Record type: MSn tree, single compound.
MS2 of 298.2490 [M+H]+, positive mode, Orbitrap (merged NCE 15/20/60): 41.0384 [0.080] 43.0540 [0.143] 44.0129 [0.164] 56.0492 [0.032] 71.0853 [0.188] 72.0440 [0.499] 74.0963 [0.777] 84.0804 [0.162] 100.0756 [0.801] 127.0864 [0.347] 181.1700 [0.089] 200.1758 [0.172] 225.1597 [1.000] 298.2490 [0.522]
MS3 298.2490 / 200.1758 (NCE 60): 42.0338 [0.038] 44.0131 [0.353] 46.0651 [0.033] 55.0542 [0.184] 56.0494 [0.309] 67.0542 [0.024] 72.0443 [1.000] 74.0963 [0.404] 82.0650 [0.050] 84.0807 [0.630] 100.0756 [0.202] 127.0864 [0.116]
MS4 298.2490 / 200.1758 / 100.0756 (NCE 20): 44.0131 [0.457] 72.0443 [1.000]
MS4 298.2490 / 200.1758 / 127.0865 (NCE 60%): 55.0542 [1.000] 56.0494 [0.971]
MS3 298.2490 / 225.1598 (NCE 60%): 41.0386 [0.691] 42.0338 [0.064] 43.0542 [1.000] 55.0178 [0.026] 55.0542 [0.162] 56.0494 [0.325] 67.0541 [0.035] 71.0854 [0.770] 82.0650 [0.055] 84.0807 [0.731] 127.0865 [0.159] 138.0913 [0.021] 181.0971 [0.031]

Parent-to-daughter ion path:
C16H32N3O2+, minus C6H10O gives C10H22N3O+, minus C5H12N2 gives C5H10NO+
C16H32N3O2+, minus C6H10O gives C10H22N3O+, minus C4H11N gives C6H11N2O+
C16H32N3O2+, minus C4H11N gives C12H21N2O2+
What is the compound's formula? C16H31N3O2. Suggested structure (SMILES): CCC(CC)C(=O)N1CCC(NC(=O)N(CC)CC)CC1.
